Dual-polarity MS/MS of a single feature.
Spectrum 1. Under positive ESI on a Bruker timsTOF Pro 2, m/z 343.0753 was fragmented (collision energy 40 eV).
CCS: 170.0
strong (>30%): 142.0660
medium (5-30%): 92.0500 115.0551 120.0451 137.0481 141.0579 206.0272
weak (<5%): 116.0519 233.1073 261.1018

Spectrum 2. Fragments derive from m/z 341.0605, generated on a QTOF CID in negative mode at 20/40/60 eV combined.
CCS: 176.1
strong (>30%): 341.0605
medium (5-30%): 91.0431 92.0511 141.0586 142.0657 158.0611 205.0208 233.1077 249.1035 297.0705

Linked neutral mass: 342.0680 from 343.0753 as [M+H]+, 342.0678 from 341.0605 as [M-H]-
formula: C17H14N2O4S
fragments: from the [M+H]+ precursor, 206.0272 C10H8NO2S+; 142.0660 C10H8N+; 137.0481 C7H7NO2+; 120.0451 C7H6NO+; 92.0500 C6H6N+
smiles: Cc1cc(S(=O)(=O)Nc2cccc(C(=O)O)c2)c2ncccc2c1
